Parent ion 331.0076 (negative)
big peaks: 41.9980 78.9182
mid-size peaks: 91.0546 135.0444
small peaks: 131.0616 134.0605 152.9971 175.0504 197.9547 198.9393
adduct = [M-H]-
neutral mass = 332.0160
formula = C15H13BrN2O2
precursor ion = C15H12BrN2O2-
groups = amide, benzene ring, aryl bromide
smiles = Cc1cccc(C(=O)NNC(=O)c2cccc(Br)c2)c1
instrument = Orbitrap ID-X
collision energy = 60% (normalized)
